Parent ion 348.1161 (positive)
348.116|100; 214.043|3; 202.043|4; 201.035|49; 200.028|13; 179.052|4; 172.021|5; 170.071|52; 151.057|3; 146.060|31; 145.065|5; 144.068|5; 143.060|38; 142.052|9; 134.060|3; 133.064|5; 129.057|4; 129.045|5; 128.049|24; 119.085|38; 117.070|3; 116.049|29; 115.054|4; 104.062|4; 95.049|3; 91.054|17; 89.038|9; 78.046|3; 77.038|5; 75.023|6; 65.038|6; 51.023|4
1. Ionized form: [M+H]+
2. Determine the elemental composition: C20H17N3OS
3. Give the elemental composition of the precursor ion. C20H18N3OS+
4. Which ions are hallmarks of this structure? 77.038 = phenyl
5. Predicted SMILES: Cc1ccc(C(=O)CSc2nnc3ccc4ccccc4n23)cc1C
6. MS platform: Orbitrap ID-X, MSn scans merged into one pseudo-MS2
7. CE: NCE 20/40/45/60 merged
